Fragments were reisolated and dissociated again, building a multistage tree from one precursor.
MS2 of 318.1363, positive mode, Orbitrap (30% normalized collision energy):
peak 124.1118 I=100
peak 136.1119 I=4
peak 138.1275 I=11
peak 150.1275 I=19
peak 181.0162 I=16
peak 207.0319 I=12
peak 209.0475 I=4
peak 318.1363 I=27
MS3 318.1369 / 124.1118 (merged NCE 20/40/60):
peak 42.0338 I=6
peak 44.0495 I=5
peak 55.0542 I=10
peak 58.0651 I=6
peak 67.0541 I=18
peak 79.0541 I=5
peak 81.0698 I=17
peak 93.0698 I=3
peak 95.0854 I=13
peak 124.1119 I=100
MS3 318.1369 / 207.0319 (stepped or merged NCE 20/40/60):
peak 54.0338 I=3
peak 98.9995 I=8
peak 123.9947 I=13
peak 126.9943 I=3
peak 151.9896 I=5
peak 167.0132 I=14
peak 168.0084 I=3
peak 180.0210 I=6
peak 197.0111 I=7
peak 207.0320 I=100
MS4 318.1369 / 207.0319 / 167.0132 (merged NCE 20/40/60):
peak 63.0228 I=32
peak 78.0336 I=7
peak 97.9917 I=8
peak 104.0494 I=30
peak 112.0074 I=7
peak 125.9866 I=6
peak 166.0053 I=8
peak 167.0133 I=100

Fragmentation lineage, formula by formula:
C17H21ClN3O+, minus C9H7ClN2O gives C8H14N+
C17H21ClN3O+, minus C7H13N gives C10H8ClN2O+, minus C2H2N gives C8H6ClNO+
ADDUCT	[M+H]+
FORMULA	C17H20ClN3O
SMILES	Clc1ccc2oc(N3CC(N4CC5CCCC5C4)C3)nc2c1
